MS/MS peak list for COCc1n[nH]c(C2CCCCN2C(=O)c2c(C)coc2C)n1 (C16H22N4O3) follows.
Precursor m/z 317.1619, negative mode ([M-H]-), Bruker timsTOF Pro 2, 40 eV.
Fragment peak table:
strong (>30%): 178.099 [C9H12N3O-]
medium (5-30%): 138.056 [C7H8NO2-] 195.125 [C9H15N4O-] 221.104 [C10H13N4O2-] 134.072 [C7H8N3-] 146.074 [C8H8N3-] 151.073
weak (<5%): 148.090 [C8H10N3-] 95.049 [C6H7O-] 94.041 [C4H4N3-] 317.158 123.032 92.051 [C6H6N-] 149.049 195.130
